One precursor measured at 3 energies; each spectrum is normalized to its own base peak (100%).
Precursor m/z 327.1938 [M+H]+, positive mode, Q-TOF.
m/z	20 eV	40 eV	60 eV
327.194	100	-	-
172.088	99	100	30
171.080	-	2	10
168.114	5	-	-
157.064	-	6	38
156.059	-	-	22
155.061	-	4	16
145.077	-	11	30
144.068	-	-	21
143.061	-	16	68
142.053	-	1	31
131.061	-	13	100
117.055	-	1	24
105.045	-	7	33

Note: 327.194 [C17H23N6O+] is the top peak at low CE, replaced by 131.061 [C8H7N2+] once the energy is high.
Identify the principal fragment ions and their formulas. 172.088 C10H10N3+; 155.061 C10H7N2+; 143.061 C9H7N2+; 142.053 C9H6N2+; 131.061 C8H7N2+; 105.045 C6H5N2+. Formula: C17H22N6O. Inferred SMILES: CN1C(=O)NC2CN(Cc3cn(C)nc3-c3cccnc3)CCC21.
